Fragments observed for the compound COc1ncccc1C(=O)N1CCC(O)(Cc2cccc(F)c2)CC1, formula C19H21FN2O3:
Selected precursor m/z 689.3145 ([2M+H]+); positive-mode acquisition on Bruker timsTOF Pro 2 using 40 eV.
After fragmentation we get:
mz 136.0402 intensity 21, mz 165.0666 intensity 9, mz 327.1500 intensity 100 [C19H20FN2O2+], mz 345.1611 intensity 84 [C19H22FN2O3+]
